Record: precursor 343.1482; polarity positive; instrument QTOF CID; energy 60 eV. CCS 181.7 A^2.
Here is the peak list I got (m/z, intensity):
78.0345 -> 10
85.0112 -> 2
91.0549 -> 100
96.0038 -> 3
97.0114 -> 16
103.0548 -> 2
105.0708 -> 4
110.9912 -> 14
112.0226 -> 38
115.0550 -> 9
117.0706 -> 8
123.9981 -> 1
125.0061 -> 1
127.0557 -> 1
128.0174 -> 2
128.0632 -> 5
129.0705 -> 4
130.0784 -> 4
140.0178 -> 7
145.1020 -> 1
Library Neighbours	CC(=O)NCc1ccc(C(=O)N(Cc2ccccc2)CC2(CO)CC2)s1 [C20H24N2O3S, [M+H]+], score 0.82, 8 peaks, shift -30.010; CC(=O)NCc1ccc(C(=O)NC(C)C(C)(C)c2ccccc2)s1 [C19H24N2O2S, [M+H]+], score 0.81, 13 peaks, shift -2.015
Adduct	[M+H]+
Formula	C19H22N2O2S
Smiles	c1(CNC(C)=O)ccc(C(=O)NC(Cc2ccccc2)C2CC2)s1
